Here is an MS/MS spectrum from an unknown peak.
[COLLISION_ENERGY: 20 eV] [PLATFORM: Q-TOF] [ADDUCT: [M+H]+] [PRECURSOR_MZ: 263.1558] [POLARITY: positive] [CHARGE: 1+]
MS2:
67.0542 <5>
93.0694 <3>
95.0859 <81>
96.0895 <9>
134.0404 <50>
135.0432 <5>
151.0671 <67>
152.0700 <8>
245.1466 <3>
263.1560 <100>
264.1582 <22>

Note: [M+H]+ assumed; M = 263.1558 - 1.0073 = 262.1485 Da.
formula_candidates=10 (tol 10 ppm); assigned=C15H19FN2O; error=+1.5 ppm; rdbe=7
Formulas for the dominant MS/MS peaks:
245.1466 C15H18FN2+, loss of water (H2O)
151.0671 C8H8FN2+, loss of C7H12O
134.0404 C8H5FN+, loss of C7H15NO
95.0859 C7H11+, loss of C8H9FN2O
67.0542 C5H7+, loss of C10H13FN2O
Fragmentation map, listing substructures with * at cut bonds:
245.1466 *CC1CCCCC1NCc1ccc(F)c(C#N)c1
151.0671 *NCc1ccc(F)c(C#N)c1
134.0404 *Cc1ccc(F)c(C#N)c1
95.0859 *CC1CCCCC1*
Conclusion: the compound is N#Cc1cc(CNC2CCCCC2CO)ccc1F, formula C15H19FN2O.
